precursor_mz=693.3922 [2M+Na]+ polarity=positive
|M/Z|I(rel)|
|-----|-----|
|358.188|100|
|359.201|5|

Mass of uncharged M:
335.2009
Which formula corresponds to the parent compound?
C18H26FN3O2
Instrument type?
Bruker timsTOF Pro 2
Which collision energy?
20 eV
CCS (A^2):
262.9
